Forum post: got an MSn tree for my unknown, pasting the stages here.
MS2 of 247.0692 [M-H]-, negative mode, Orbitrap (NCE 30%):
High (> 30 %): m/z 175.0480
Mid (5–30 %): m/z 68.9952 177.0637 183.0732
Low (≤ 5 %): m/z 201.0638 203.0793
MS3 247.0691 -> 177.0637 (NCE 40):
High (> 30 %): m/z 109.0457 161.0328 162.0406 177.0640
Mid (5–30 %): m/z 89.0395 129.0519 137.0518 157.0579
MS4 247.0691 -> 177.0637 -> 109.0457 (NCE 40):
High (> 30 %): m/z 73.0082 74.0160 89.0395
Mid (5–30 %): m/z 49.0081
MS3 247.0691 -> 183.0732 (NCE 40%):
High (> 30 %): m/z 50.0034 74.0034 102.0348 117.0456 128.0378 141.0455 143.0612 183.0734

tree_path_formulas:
C10H10F3N2O2- -(C3H2O2)-> C7H8F3N2-
C10H10F3N2O2- -(CHFO2)-> C9H9F2N2-
Suggest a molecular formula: C10H11F3N2O2. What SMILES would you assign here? n1(C(C)C(=O)O)nc(C(F)(F)F)cc1C1CC1.
